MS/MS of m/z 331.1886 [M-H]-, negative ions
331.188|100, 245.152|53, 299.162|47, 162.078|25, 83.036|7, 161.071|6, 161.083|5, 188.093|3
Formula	C16H24N6O2
Neutral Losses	CH4O (methanol) to 299.162
Smiles	CCc1cc(NC2CCN(C(=O)CCOC)CC2)n2ncnc2n1
Instrument	Bruker timsTOF Pro 2
Collision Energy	stepped 20/40/60 eV
Ccs	194.3
